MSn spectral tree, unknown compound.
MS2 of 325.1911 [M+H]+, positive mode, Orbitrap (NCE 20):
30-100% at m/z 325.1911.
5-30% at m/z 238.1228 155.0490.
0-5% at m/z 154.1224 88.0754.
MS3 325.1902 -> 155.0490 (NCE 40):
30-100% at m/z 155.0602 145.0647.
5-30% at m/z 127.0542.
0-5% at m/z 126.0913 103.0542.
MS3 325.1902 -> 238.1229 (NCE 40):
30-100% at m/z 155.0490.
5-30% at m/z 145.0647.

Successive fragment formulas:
C20H25N2O2+ -(C9H18N2O)-> C11H7O+
C20H25N2O2+ -(C4H9NO)-> C16H16NO+
Formula	C20H24N2O2
Smiles	c1ccc2cccc(C(=O)NCC3(N4CCOCC4)CCC3)c2c1
